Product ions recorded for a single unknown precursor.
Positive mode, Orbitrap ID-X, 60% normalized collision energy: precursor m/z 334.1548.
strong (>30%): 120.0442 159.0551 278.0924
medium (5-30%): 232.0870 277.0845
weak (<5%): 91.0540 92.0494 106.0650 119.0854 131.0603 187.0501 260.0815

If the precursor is [M+H]+, then M = 334.1548 - 1.0073 = 333.1475 Da.
5 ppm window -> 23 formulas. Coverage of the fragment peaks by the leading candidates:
C20H19N3O2 -0.6 ppm, 100%
C11H21FN7O2P -0.9 ppm, 81%
C12H21ClFN7O -1.5 ppm, 81%
Final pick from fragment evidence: C20H19N3O2, at -0.6 ppm, RDBE 13.
Diagnostic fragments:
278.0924 C16H12N3O2+, loss of butene (C4H8)
277.0845 C16H11N3O2+, loss of C4H9
260.0815 C16H10N3O+, loss of C4H10O
232.0870 C15H10N3+, loss of C5H10O2
Give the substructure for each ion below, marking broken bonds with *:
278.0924 *n1c(=O)c(-c2nc3ccccc3[nH]2)c(O)c2ccccc21
277.0845 *n1c(=O)c(-c2nc3ccccc3[nH]2)c(O)c2ccccc21
260.0815 *c1c(-c2nc3ccccc3[nH]2)c(=O)n(*)c2ccccc12
So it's CCCCn1c(=O)c(-c2nc3ccccc3[nH]2)c(O)c2ccccc21, which fits C20H19N3O2.
